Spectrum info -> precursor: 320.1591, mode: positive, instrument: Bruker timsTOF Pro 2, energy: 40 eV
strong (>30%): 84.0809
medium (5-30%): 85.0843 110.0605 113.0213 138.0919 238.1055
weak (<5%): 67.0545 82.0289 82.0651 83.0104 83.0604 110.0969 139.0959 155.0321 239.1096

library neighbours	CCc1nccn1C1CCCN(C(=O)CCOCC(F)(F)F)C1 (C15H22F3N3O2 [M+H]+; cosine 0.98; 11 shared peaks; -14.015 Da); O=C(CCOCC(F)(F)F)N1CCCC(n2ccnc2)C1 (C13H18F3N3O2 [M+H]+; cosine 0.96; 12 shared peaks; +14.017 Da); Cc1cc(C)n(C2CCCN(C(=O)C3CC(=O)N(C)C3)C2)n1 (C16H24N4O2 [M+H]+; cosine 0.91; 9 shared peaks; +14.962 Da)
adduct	[M+H]+
formula	C14H20F3N3O2
fragments	238.1055 C10H15F3NO2+, 113.0213 C3H4F3O+, 110.0605 C6H8NO+, 84.0809 C5H10N+, 83.0604 C4H7N2+
diagnostic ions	84.0809 = tetrahydropyridinium (piperidine type)
smiles	Cc1nccn1C1CCCN(C(=O)CCOCC(F)(F)F)C1
